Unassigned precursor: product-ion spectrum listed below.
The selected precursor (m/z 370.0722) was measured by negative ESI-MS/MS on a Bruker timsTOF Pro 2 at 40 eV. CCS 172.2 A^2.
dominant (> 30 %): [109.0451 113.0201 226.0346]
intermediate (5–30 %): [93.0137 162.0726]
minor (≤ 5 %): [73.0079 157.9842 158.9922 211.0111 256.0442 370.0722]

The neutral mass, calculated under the [M-H]- assumption, is 370.0722 + 1.0073 = 371.0795 Da.
Formula: C17H16F3NO3S, -2.2 ppm, RDBE 9 (one of 138 candidates at 10 ppm).
Major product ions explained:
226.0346 C10H9FNO2S-, loss of C7H6F2O
211.0111 C9H6FNO2S-, loss of C8H9F2O
162.0726 C10H9FN-, loss of C7H6F2O3S
113.0201 C6H3F2-, loss of C11H12FNO3S
93.0137 C6H2F-, loss of C11H13F2NO3S
Product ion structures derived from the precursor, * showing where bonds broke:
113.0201 *c1ccc(F)cc1F
93.0137 *c1cccc(F)c1
This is N-[4-(2,4-difluorophenyl)oxan-4-yl]-3-fluorobenzene-1-sulfonamide (C17H16F3NO3S): O=S(=O)(NC1(c2ccc(F)cc2F)CCOCC1)c1cccc(F)c1
